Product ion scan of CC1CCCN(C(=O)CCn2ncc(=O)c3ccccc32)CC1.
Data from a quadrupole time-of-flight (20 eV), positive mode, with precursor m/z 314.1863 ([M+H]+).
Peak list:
strong (>30%): 168.1387 314.1874 201.0665
medium (5-30%): 159.0558
weak (<5%): 114.1283
